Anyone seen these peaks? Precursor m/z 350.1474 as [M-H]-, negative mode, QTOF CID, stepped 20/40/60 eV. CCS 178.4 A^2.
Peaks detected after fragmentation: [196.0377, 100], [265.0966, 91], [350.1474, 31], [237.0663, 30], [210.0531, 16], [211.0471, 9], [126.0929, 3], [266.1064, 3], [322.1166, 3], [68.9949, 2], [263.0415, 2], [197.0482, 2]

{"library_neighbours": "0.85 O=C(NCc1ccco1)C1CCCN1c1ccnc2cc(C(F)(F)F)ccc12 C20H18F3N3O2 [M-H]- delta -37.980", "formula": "C18H20F3N3O", "precursor_ion": "C18H19F3N3O-", "fragments": "265.0966 C14H12F3N2-, 237.0663 C12H8F3N2-, 211.0471 C10H6F3N2-, 210.0531 C11H7F3N-, 196.0377 C10H5F3N-, 126.0929 C7H12NO-", "smiles": "CCCNC(=O)C1CCCN1c1cc(C(F)(F)F)nc2ccccc12"}
